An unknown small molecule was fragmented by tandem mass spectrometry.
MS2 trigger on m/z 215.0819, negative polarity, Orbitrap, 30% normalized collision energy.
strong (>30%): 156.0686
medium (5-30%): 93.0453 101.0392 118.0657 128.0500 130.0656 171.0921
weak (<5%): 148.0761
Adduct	[M-H]-
Neutral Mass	216.0899
Precursor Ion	C12H11N2O2-
Fragments	171.0921 C11H11N2-; 156.0686 C10H8N2-; 128.0500 C9H6N-
Neutral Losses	CO2 (carbon dioxide) to 171.0921
Formula	C12H12N2O2
Rdbe	8
Groups	carboxylic acid; benzene ring; pyrazole
Smiles	Cc1nn(CC(=O)O)cc1-c1ccccc1
Name	2-(3-methyl-4-phenyl-1H-pyrazol-1-yl)acetic acid
